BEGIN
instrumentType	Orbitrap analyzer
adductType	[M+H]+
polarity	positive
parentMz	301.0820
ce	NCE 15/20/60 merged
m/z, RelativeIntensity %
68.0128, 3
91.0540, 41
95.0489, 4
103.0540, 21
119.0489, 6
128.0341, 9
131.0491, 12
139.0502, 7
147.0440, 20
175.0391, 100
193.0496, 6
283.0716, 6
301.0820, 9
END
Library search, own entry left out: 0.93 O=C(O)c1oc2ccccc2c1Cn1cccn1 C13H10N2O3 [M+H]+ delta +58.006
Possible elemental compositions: C15H12N2O5 (+0.3 ppm), C13H14F2N2O2S (+1.1 ppm), C11H16F3O4P (+3.0 ppm), C10H13ClN6O3 (+3.2 ppm), C18H11F3O (-4.9 ppm); 26 CHNOPSFCl formulas within 5 ppm
Anyone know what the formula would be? C15H12N2O5
Formula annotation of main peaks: 175.0391 C10H7O3+, 103.0540 C8H7+, 91.0540 C7H7+
Structural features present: carboxylic acid, amide, benzene ring, furan
Give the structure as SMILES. N(Cc1c(C(=O)O)oc2ccccc12)C(=O)c1ncoc1C
